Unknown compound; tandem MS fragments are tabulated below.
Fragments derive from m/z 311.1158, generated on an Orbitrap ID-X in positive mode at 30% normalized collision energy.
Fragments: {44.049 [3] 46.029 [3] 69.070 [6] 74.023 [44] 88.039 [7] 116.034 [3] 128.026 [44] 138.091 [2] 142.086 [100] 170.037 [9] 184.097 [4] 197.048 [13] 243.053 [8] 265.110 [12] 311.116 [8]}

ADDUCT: [M+H]+
FORMULA: C15H19ClN2O3
SMILES: O=C(CC(NC1CCCC1)C(=O)O)Nc1cccc(Cl)c1
